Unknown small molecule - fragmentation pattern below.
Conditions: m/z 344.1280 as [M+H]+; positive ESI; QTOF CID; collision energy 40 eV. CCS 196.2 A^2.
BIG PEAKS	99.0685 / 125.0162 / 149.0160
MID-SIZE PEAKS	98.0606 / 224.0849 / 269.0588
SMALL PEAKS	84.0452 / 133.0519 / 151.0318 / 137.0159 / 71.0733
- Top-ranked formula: C17H18ClN5O
- What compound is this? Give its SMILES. CN1CCOC(C(Nc2cnc(C#N)cn2)c2ccc(Cl)cc2)C1
